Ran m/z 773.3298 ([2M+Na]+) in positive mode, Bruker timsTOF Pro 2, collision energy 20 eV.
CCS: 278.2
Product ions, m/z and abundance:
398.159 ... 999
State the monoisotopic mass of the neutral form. 375.1695. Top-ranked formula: C21H21N5O2. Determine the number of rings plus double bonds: 14.
